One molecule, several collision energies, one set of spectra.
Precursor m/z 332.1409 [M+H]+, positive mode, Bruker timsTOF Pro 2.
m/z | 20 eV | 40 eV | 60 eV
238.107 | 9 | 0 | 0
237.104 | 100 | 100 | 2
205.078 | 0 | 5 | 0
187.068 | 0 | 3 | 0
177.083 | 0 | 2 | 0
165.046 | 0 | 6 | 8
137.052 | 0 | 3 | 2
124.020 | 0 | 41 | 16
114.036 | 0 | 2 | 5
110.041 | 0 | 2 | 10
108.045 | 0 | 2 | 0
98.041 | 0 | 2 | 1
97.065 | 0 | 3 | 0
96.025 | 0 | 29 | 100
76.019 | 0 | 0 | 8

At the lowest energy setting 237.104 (C12H14FN2O2+) is the base peak; at the highest, 96.025 (C5H3FN+) is.
Which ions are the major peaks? 237.104 C12H14FN2O2+; 124.020 C6H3FNO+; 96.025 C5H3FN+. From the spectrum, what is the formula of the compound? C17H18FN3O3. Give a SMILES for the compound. c1ccnc(C(=O)N2CC(OC)CC2COc2cccnc2)c1F. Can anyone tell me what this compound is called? 3-fluoro-2-[(2R,4R)-4-methoxy-2-[(pyridin-3-yloxy)methyl]pyrrolidine-1-carbonyl]pyridine.
